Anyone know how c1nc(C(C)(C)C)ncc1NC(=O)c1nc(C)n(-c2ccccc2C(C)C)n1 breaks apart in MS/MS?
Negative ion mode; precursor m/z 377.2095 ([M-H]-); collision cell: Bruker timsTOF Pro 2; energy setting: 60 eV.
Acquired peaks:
- medium: 155.0520
- strong: 184.0897 [C11H10N3-], 200.1185 [C12H14N3-]
